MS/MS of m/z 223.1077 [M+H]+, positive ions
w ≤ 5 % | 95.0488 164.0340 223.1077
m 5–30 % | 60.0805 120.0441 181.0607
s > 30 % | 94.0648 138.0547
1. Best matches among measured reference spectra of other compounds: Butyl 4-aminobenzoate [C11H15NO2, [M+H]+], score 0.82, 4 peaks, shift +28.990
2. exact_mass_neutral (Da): 222.1004
3. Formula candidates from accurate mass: C11H14N2O3 (-0.1 ppm), C9H16F2N2S (+0.9 ppm), C6H15ClN6O (+3.8 ppm)
4. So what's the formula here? C11H14N2O3
5. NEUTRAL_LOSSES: C3H6 (propene) to 181.0607
6. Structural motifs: carboxylic acid; urea; benzene ring
7. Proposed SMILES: CC(C)NC(=O)Nc1ccc(C(=O)O)cc1
8. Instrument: Orbitrap ID-X
9. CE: 30% (normalized)
